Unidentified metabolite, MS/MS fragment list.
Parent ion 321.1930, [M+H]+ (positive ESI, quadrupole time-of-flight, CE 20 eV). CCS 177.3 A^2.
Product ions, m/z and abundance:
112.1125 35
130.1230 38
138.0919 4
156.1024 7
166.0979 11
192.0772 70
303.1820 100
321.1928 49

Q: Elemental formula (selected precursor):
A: C16H25N4O3+
Q: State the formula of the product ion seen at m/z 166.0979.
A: C8H12N3O+
Q: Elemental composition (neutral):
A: C16H24N4O3
Q: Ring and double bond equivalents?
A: 7
Q: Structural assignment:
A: CC(C)(O)C1CCCN1C(=O)NCc1ncc2c(n1)CCOC2
